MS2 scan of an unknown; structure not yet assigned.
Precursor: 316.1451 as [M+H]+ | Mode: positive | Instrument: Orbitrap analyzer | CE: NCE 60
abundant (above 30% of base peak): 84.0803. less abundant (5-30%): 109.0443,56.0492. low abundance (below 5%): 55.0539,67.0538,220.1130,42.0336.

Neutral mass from [M+H]+: 316.1451 - 1.0073 = 315.1378 Da.
Formula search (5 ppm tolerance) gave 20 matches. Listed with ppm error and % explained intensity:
C12H19ClFN7 +1.2 ppm, 100%
C17H18FN3O2 -1.5 ppm, 100%
C20H17N3O +2.1 ppm, 88%
C10H15F2N9O +3.4 ppm, 100%
C10H18FN9S -3.7 ppm, 99%
The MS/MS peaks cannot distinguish C17H18FN3O2 from C12H19ClFN7. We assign C17H18FN3O2 (-1.5 ppm error, RDBE 10).
Taking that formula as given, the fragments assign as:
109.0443 C7H6F+, loss of C10H13N3O2; fluorobenzyl
84.0803 C5H10N+, loss of C12H9FN2O2; tetrahydropyridinium (piperidine type)
56.0492 C3H6N+, loss of C14H13FN2O2
Bond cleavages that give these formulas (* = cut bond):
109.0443 *Cc1ccc(F)cc1
84.0803 *C1CCCN(*)C1
The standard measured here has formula C17H18FN3O2 and structure O=C(Cc1ccc(F)cc1)N1CCCC(Oc2cnccn2)C1.
